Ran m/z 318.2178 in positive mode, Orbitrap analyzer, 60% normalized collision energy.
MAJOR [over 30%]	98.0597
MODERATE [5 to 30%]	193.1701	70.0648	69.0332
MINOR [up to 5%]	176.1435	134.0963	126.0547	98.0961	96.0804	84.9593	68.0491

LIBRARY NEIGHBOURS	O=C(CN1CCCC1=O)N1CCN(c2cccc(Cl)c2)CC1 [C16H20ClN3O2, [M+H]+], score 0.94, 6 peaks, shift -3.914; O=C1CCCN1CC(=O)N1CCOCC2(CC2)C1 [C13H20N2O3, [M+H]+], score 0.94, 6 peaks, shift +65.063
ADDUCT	[M+H]+
FORMULA	C18H27N3O2
FRAGMENTS	193.1701 C12H21N2+, 98.0597 C5H8NO+, 70.0648 C4H8N+
SMILES	O=C1CCCN1CC(=O)N1N=C2CCCCC2C12CCCCC2
